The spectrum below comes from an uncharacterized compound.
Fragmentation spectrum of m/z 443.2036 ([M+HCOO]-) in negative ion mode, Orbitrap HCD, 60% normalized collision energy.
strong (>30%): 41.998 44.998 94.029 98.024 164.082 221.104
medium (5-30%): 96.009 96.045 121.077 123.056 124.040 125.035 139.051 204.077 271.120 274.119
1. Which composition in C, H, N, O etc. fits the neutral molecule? C20H26N6O3
2. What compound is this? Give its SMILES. CN1C(=O)CC(C(=O)NCc2cccnc2N2CCOCC2)C1c1nccn1C
